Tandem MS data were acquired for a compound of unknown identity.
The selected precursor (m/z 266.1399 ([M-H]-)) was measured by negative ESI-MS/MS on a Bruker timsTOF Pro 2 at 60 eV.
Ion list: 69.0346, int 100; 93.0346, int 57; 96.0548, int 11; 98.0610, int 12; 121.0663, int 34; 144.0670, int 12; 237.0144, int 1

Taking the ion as [M-H]-, the neutral mass is 266.1399 + 1.0073 = 267.1472 Da.
Of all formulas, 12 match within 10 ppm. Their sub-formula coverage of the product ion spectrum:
C14H21NO4 +0.4 ppm, 95%
C7H21N7O2S -2.1 ppm, 74%
C15H17N5 -4.6 ppm, 94%
C12H18FN5O -8.8 ppm, 94%
The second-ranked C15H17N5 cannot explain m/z 144.0670, whereas C14H21NO4 assigns it as C6H10NO3-.
The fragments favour C14H21NO4 (+0.4 ppm; RDBE 5).
Sub-formulas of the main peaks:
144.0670 C6H10NO3-, loss of C8H10O
121.0663 C8H9O-, loss of C6H11NO3
98.0610 C5H8NO-, loss of C9H12O3
93.0346 C6H5O-, loss of C8H15NO3
69.0346 C4H5O-, loss of C10H15NO3
This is 1-[2-(cyclohex-1-en-1-yl)acetyl]-4-hydroxypiperidine-4-carboxylic acid (C14H21NO4): O=C(CC1=CCCCC1)N1CCC(O)(C(=O)O)CC1
